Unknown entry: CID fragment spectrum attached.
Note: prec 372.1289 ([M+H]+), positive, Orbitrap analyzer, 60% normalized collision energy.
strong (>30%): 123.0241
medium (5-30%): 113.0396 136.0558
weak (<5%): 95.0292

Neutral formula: C18H18FN5OS. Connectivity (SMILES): c1cc(F)ccc1C(=O)N(C)c1nc(-c2cc(NC(C)C)ncn2)cs1. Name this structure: FITM.
